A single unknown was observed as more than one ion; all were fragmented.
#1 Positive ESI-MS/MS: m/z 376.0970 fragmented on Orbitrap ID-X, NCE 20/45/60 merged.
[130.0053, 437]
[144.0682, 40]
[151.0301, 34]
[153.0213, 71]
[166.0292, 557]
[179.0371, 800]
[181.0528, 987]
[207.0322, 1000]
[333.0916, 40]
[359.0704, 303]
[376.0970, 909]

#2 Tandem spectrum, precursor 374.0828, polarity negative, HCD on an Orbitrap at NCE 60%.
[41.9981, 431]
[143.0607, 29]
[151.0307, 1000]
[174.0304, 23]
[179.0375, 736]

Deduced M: 375.0897 from 376.0970 as [M+H]+; 375.0901 from 374.0828 as [M-H]-.
{"formula": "C17H15ClFN5O2", "fragments": "from the [M-H]- precursor, 151.0307 C10H3N2-, 41.9981 CNO-", "smiles": "CCc1nc2ccc(Cl)cn2c1C(=O)Nc1ccc(F)c(NC(N)=O)c1"}
